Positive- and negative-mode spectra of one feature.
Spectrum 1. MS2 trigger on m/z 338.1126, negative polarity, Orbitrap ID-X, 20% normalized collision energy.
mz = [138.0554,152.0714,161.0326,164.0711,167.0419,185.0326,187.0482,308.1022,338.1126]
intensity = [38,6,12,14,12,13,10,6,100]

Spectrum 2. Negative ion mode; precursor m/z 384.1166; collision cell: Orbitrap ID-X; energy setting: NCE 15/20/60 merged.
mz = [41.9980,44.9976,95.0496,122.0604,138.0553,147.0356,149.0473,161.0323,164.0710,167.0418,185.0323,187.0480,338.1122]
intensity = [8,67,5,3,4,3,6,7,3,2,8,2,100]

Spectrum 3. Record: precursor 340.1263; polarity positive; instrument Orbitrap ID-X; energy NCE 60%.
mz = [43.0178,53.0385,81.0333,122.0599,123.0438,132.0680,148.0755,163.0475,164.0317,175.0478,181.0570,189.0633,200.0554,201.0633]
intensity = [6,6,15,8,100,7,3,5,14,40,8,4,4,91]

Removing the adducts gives 339.1199 from 338.1126 as [M-H]-; 339.1184 from 384.1166 as [M+HCOO]-; 339.1190 from 340.1263 as [M+H]+.
Q: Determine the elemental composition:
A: C16H16F3N3O2
Q: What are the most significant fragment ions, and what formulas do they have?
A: from the [M-H]- precursor, 185.0326 C8H4F3N2-, 167.0419 C8H5F2N2-, 164.0711 C9H10NO2-, 161.0326 C6H4F3N2-, 138.0554 C7H8NO2-
Q: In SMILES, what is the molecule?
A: Cc1cc(C(=O)NC2CN(c3cc(C(F)(F)F)ccn3)C2)c(C)o1
